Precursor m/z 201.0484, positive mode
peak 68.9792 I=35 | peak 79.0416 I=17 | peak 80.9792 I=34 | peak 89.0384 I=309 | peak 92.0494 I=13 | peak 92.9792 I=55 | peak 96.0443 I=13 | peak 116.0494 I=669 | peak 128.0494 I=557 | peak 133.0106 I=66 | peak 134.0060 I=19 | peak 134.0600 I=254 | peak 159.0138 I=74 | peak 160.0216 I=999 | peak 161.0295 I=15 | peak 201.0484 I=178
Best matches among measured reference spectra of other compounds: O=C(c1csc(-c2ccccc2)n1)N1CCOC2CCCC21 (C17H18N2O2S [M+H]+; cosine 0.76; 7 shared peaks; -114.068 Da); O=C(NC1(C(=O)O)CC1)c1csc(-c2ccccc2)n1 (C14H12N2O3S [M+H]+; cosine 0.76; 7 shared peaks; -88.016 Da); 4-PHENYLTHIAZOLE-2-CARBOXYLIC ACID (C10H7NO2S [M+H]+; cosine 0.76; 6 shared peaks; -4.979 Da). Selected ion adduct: [M+H]+. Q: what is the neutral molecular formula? C11H8N2S. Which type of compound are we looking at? Organoheterocyclic compounds > Azoles > Thiazoles. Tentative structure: Cc1nc(C#Cc2cccnc2)cs1. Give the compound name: MTEP. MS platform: Orbitrap ID-X. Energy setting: NCE 60.
